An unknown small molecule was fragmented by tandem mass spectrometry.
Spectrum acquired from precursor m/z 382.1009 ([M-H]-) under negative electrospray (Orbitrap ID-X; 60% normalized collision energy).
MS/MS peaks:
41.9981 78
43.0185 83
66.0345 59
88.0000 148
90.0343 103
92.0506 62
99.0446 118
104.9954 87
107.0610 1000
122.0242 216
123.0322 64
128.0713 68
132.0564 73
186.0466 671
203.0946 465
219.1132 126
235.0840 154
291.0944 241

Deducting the [M-H]- adduct from the precursor gives 382.1009 + 1.0073 = 383.1082 Da.
Tolerance 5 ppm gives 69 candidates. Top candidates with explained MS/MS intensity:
C14H23ClFN3O4S 0.0 ppm, 94%
C11H17F3N7O3P -0.2 ppm, 100%
C14H17N5O8 +1.2 ppm, 94%
C17H16F3N3O4 -2.9 ppm, 100%
Rather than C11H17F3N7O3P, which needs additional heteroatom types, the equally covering C17H16F3N3O4 is selected (-2.9 ppm, RDBE 10).
Sub-formulas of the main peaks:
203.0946 C12H13NO2-, loss of C5H2F3N2O2
128.0713 C6H10NO2-, loss of C11H5F3N2O2
99.0446 C5H7O2-, loss of C12H8F3N3O2
92.0506 C6H6N-, loss of C11H9F3N2O4
90.0343 C6H4N-, loss of C11H11F3N2O4
66.0345 C4H4N-, loss of C13H11F3N2O4
43.0185 C2H3O-, loss of C15H12F3N3O3
41.9981 CNO-, loss of C16H15F3N2O3; cyanate
Everything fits O=C(O)c1cnn(-c2cccc(NC(=O)C3CCCOC3)c2)c1C(F)(F)F, a C17H16F3N3O4 molecule.
